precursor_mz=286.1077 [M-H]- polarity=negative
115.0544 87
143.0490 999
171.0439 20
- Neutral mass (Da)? 287.1158
- Identify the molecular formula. C16H17NO4
- Please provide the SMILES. CC(C)C(NC(=O)c1cc2ccccc2cc1O)C(=O)O
- Instrument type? Orbitrap ID-X
- Collision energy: 60% (normalized)
